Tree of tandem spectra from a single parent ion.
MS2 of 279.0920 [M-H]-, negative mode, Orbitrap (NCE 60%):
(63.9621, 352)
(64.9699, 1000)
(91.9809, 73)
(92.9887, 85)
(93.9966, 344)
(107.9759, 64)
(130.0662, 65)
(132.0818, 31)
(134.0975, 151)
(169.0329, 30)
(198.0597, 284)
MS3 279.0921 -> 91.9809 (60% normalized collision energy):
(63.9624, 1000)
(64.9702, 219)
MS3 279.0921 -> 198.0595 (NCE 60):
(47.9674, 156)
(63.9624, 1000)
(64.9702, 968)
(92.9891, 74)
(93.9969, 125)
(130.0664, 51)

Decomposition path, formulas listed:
C12H15N4O2S- -(C11H13N3)-> CH2NO2S-
C12H15N4O2S- -(C3H3N3)-> C9H12NO2S-
FORMULA: C12H16N4O2S
SMILES: Cc1ccc(S(=O)(=O)N(C)Cc2ncn[nH]2)c(C)c1
